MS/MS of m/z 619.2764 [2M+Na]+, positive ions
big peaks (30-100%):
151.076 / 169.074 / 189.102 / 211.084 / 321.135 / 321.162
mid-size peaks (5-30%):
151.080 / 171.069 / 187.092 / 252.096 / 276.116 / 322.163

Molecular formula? C16H18N4O2. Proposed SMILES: CC1CC(=O)Nc2ccccc2N1Cc1nc(C2CC2)no1. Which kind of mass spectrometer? Bruker timsTOF Pro 2. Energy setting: 60 eV. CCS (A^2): 241.0.
